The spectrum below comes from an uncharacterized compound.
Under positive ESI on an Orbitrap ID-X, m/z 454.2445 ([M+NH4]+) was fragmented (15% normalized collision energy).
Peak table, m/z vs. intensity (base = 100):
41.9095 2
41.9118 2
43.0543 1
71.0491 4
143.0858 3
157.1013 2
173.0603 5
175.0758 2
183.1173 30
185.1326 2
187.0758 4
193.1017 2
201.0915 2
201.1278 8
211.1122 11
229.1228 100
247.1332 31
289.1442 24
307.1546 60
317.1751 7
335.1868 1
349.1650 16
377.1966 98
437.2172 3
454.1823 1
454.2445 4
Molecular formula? C23H32O8. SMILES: C1(C(C)CCCOC(C)=O)=C(COC(=O)C(C)C)CC2OC(=O)C(=C)C2C1OC(C)=O.
